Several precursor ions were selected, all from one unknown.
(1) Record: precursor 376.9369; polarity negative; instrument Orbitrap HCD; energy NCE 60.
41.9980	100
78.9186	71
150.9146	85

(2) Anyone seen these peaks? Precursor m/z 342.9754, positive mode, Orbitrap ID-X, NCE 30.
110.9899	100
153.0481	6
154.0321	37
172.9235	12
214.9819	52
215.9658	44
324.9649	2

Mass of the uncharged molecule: 341.9675 from 376.9369 as [M+Cl]-; 341.9681 from 342.9754 as [M+H]+.
- Candidate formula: C12H11BrN2O3S
- Note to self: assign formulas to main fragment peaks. from the [M+Cl]- precursor, 78.9186 Br-, 41.9980 CNO-
- Report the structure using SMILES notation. O=C(NCCNC(=O)c1cccs1)c1ccc(Br)o1
